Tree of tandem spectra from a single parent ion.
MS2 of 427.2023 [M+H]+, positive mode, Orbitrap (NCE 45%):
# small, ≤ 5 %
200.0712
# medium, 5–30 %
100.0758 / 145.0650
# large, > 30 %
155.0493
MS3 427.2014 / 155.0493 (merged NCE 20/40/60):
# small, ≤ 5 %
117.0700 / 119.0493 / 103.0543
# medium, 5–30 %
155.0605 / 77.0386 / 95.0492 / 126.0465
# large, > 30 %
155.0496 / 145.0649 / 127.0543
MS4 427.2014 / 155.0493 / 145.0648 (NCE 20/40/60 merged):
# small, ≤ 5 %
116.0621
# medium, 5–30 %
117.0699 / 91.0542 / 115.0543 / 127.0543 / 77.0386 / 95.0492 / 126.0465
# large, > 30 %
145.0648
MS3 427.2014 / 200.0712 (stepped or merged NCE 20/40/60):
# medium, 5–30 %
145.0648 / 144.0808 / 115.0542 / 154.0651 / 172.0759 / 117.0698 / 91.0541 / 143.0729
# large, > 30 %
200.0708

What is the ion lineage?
C27H27N2O3+, minus C16H20N2O2 gives C11H7O+
C27H27N2O3+, minus C15H17NO gives C12H10NO2+
- Proposed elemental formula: C27H26N2O3
- Canonical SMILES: Cc1c(C(=O)c2cccc3ccccc23)c2cccc3c2n1C(CN1CCOCC1)CO3
